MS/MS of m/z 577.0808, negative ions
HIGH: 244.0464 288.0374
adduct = [2M-H]-
neutral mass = 289.0442
formula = C11H15NO4S2
instrument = Bruker timsTOF Pro 2
collision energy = 20 eV
ccs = 222.4
